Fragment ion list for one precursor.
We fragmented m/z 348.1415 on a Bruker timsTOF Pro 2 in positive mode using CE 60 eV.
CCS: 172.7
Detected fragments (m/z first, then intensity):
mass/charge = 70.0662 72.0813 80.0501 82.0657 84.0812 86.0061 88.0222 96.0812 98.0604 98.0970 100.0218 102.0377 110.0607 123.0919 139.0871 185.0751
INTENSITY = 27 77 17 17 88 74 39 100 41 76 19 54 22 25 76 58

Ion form [M+H]+; neutral M computed as 348.1415 - 1.0073 = 347.1342.
67 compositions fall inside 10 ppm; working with C14H25N3O3S2 (+1.4 ppm; RDBE 4).
Major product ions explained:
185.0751 C8H13N2OS+, loss of C6H13NO2S
139.0871 C7H11N2O+, loss of C7H15NO2S2
102.0377 C4H8NS+, loss of C10H18N2O3S
98.0970 C6H12N+, loss of C8H14N2O3S2
98.0604 C5H8NO+, loss of C9H18N2O2S2
96.0812 C6H10N+, loss of C8H16N2O3S2
86.0061 C3H4NS+, loss of C11H22N2O3S
84.0812 C5H10N+, loss of C9H16N2O3S2; tetrahydropyridinium (piperidine type)
72.0813 C4H10N+, loss of C10H16N2O3S2
Parts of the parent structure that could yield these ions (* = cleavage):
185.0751 *N1CSCC1C(=O)N1CCCC1
98.0970 *N1CCCC(C)C1
98.0604 *C(=O)N1CCCC1
96.0812 *N1CCCC(C)C1
Conclusion: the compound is CC1CCCN(S(=O)(=O)N2CSCC2C(=O)N2CCCC2)C1, formula C14H25N3O3S2.
